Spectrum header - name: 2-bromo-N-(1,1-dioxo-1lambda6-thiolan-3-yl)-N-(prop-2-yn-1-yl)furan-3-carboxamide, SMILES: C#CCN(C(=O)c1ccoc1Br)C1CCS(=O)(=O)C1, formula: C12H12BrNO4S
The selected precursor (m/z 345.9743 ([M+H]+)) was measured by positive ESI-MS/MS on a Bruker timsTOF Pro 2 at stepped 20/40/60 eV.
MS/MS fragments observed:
92.997 : 0.03
106.913 : 0.06
116.935 : 0.03
130.913 : 0.10
172.924 : 1.00
CCS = 161.8
